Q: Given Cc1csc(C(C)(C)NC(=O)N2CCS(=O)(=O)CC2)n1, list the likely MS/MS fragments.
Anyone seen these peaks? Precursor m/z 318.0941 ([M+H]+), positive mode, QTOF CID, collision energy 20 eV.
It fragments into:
BEGIN PEAKS
(140.053,100),
(142.050,5),
(183.059,44),
(185.056,3),
(318.095,25)
END PEAKS
